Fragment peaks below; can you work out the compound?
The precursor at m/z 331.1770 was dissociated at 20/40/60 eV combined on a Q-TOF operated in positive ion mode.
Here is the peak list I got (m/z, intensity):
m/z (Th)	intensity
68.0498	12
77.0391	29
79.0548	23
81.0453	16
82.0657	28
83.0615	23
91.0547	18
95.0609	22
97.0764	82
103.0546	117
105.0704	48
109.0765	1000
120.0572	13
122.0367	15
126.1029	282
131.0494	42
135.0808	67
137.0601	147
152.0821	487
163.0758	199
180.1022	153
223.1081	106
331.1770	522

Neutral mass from [M+H]+: 331.1770 - 1.0073 = 330.1697 Da.
Exam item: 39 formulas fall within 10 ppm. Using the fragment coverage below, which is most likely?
C17H22N4O3 +1.6 ppm, 99%
C14H23FN4O4 -1.8 ppm, 98%
C11H23N8O2P +4.7 ppm, 99%
Fragment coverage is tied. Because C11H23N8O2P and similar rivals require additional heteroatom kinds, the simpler C17H22N4O3 is chosen (+1.6 ppm; RDBE 9).
MS2 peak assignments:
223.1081 C11H15N2O3+, loss of C6H8N2
180.1022 C10H14NO2+, loss of C7H9N3O
163.0758 C10H11O2+, loss of C7H12N4O
152.0821 C7H10N3O+, loss of C10H13NO2
137.0601 C8H9O2+, loss of C9H14N4O
126.1029 C6H12N3+, loss of C11H11NO3
109.0765 C6H9N2+, loss of C11H14N2O3
103.0546 C8H7+, loss of C9H16N4O3
97.0764 C5H9N2+, loss of C12H14N2O3
Substructures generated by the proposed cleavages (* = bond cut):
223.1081 *NC(=O)NC1COc2c(cccc2OC)C1
180.1022 *NC1COc2c(cccc2OC)C1
163.0758 *C1COc2c(cccc2OC)C1
152.0821 *C(=O)NCCc1ccnn1C
This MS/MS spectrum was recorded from COc1cccc2c1OCC(NC(=O)NCCc1ccnn1C)C2, which has the formula C17H22N4O3.
